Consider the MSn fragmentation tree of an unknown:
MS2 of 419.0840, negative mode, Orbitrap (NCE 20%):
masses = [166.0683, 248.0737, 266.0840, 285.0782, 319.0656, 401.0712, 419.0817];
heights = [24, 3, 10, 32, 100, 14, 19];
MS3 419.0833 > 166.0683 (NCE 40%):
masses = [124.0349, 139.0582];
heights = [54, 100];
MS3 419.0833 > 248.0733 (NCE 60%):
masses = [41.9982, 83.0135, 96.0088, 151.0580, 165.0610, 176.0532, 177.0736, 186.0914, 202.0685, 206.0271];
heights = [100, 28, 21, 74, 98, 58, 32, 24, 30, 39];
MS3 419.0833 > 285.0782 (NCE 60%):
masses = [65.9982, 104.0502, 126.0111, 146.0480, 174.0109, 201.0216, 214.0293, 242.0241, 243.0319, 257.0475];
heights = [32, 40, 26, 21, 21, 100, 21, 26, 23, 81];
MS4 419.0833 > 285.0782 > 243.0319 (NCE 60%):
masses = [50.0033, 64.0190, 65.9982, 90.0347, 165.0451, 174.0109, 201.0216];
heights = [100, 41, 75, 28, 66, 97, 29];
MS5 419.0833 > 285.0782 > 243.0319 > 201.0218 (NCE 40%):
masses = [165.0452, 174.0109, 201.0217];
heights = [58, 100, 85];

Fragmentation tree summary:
C20H20ClN2O4S- -(C11H8ClNO4)-> C9H12NS-
ADDUCT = [M-H]-
FORMULA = C20H21ClN2O4S
SMILES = CC1CCc2c(sc(NC(=O)CCC(=O)O)c2C(=O)Nc2ccc(Cl)cc2)C1
